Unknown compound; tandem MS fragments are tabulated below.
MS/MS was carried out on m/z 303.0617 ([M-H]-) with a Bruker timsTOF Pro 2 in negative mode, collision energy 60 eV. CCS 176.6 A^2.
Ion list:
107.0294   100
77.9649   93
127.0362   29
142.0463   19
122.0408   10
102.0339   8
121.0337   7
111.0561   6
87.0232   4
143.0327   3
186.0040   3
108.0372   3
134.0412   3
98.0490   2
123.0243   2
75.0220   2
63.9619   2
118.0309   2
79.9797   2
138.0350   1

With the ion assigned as [M-H]-, the free molecule has mass 303.0617 + 1.0073 = 304.0690.
Of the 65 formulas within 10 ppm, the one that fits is C12H14F2N2O3S (-1.1 ppm, RDBE 6).
Interpretation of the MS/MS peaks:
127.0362 C7H5F2-, loss of C5H8N2O3S
111.0561 C5H7N2O-, loss of C7H6F2O2S
107.0294 C7H4F-, loss of C5H9FN2O3S
87.0232 C7H3-, loss of C5H10F2N2O3S
77.9649 NO2S-, loss of C12H13F2NO
Rough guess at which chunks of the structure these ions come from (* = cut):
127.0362 *c1cc(F)c(C)cc1F
111.0561 *NC1CC(=O)N(C)C1
77.9649 *NS(*)(=O)=O
Answer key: 2,5-difluoro-4-methyl-N-(1-methyl-5-oxopyrrolidin-3-yl)benzene-1-sulfonamide (C12H14F2N2O3S); SMILES Cc1cc(F)c(S(=O)(=O)NC2CC(=O)N(C)C2)cc1F
